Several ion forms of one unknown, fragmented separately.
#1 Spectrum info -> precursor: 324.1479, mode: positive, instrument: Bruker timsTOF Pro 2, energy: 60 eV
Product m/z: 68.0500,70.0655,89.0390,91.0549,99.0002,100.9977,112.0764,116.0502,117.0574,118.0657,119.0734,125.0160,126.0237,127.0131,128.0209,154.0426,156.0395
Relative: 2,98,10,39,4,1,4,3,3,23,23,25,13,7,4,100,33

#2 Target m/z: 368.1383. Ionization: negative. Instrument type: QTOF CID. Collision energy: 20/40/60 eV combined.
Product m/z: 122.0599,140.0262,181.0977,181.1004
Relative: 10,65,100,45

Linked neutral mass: 323.1406 from 324.1479 as [M+H]+, 323.1401 from 368.1383 as [M+HCOO]-
Formula: C16H22ClN3O2
Fragments: from the [M+HCOO]- precursor, 181.0977 C9H13N2O2-, 122.0599 C7H8NO-
Smiles: CNC(=O)C1CCCN1C(=O)CCNc1ccc(C)c(Cl)c1
